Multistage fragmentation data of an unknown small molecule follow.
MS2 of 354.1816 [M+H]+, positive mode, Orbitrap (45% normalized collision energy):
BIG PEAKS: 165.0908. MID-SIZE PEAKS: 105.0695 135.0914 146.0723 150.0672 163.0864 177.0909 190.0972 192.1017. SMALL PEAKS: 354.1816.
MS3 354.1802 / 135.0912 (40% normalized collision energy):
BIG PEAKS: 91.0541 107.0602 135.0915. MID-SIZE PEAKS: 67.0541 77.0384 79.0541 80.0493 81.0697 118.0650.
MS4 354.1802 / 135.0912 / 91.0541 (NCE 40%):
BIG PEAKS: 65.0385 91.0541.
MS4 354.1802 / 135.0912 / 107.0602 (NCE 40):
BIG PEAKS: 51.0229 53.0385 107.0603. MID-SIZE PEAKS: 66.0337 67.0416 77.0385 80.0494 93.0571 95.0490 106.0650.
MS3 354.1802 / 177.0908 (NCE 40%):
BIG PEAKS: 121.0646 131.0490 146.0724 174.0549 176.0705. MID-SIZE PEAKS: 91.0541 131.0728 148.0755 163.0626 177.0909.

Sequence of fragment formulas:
C20H24N3O3+, minus C12H13NO3 gives C8H11N2+, minus CH4N2 gives C7H7+
C20H24N3O3+, minus C12H13NO3 gives C8H11N2+, minus C2H4 gives C6H7N2+
C20H24N3O3+, minus C9H11N3O gives C11H13O2+
Q: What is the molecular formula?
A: C20H23N3O3
Q: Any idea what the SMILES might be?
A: COc1cc2c(cc1OC)CN(C(=O)c1cc3c(nn1)CCCC3)CC2
